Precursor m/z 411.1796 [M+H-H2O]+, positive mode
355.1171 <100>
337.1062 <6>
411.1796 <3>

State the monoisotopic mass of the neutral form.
428.1835
Which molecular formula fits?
C24H28O7
For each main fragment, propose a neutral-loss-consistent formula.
355.1171 C20H19O6+; 337.1062 C20H17O5+
Ontology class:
Organoheterocyclic compounds > Benzopyrans
NPClassifier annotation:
Shikimates and Phenylpropanoids; Xanthones
Identify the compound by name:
Cratoxylone
Report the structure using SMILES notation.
COc1c(O)cc2oc3cc(O)c(CCC(C)(C)O)c(O)c3c(=O)c2c1CC=C(C)C
Most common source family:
Clusiaceae
Instrument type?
Orbitrap ID-X
CE:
NCE 30%
